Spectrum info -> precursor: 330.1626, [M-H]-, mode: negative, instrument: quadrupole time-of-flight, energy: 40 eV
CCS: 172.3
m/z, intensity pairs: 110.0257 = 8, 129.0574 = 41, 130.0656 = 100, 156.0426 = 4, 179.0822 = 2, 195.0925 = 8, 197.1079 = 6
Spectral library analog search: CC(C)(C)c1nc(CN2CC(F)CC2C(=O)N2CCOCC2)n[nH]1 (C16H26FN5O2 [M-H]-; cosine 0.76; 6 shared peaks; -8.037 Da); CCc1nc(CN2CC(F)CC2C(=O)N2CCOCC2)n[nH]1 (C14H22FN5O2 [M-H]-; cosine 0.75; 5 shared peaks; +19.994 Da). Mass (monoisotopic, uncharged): 331.1696. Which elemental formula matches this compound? C18H22FN3O2. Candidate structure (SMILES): O=C(C1CC(F)CN1Cc1cccc2cc[nH]c12)N1CCOCC1.
